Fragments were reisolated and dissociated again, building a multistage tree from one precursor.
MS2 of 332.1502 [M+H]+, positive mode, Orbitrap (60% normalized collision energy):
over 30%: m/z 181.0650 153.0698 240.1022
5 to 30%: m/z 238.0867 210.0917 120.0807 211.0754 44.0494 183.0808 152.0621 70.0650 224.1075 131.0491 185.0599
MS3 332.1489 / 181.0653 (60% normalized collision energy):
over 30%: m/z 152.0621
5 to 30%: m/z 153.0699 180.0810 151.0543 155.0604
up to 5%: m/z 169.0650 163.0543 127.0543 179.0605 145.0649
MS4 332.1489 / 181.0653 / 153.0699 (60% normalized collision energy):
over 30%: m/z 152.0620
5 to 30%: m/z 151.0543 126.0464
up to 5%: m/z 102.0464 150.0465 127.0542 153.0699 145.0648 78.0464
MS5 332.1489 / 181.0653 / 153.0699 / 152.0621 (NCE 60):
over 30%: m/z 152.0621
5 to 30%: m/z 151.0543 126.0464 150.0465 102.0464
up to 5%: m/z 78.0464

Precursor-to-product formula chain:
C18H22NO5+, minus C5H13NO4 gives C13H9O+, minus CO gives C12H9+, minus H gives C12H8+
formula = C18H21NO5
class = Amaryllidaceae alkaloids / Tazettine-type amaryllidaceae alkaloids
smiles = COC1C=CC23c4cc5c(cc4COC2(O)CN(C)C3C1)OCO5
name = Tazettine
